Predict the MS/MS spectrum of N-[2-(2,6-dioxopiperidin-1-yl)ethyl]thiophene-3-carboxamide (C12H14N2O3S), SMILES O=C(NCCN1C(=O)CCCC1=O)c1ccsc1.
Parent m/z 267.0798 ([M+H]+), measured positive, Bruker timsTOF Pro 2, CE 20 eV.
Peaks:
110.9902 (rel. 100)
139.0872 (rel. 49)
140.0712 (rel. 36)
154.0329 (rel. 15)
249.0700 (rel. 4)
267.0803 (rel. 25)
CCS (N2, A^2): 157.6
